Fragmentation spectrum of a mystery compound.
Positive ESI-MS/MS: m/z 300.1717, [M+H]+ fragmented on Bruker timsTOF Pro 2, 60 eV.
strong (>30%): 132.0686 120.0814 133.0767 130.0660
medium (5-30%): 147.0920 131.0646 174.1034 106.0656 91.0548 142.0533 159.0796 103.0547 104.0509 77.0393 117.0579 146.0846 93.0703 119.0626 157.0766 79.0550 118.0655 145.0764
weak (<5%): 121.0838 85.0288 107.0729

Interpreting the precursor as [M+H]+ gives M = 300.1717 - 1.0073, i.e. 299.1644 Da.
Neutral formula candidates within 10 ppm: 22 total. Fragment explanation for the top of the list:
C10H21N9S +1.2 ppm, 92%
C17H21N3O2 +3.5 ppm, 93%
C14H25N3O2S -7.8 ppm, 78%
C12H19F2N7 -8.6 ppm, 92%
C10H18FN9O +8.7 ppm, 93%
Tie-break: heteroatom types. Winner C17H21N3O2 (+3.5 ppm, RDBE 9); runner-up C10H18FN9O needs more element kinds.
Taking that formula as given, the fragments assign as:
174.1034 C10H12N3+, loss of C7H10O2
142.0533 C9H6N2+, loss of C8H16NO2
106.0656 C7H8N+, loss of C10H14N2O2
91.0548 C7H7+, loss of C10H15N3O2
77.0393 C6H5+, loss of C11H17N3O2; phenyl
Product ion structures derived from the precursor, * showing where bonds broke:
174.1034 *Nc1ccnn1-c1ccccc1C
142.0533 *c1ccccc1-n1nccc1*
91.0548 *c1ccccc1C
77.0393 *c1ccccc1*
The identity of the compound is c1cnn(-c2ccccc2C)c1NC(=O)CCC1CCCO1, formula C17H21N3O2.
